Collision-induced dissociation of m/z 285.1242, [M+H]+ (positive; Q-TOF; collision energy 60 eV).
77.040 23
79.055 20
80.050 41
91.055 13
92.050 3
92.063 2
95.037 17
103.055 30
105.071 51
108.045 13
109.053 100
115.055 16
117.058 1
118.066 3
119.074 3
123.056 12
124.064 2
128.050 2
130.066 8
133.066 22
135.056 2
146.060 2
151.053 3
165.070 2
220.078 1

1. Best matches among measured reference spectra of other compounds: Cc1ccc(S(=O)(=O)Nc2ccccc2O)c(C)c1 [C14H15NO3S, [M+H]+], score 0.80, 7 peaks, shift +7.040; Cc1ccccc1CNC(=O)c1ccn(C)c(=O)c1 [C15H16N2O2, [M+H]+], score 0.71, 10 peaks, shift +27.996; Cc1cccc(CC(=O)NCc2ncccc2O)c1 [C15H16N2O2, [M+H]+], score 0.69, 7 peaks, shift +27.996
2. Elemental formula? C16H16N2O3
3. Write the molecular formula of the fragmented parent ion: C16H17N2O3+
4. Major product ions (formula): 133.066 C9H9O+, 109.053 C6H7NO+, 105.071 C8H9+, 103.055 C8H7+, 95.037 C5H5NO+, 80.050 C5H6N+, 79.055 C6H7+, 77.040 C6H5+
5. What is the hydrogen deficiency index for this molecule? 10
6. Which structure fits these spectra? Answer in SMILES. O=C(NCc1cncc(O)c1)C1OCCc2ccccc21
7. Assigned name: N-[(5-hydroxypyridin-3-yl)methyl]-3,4-dihydro-1H-2-benzopyran-1-carboxamide
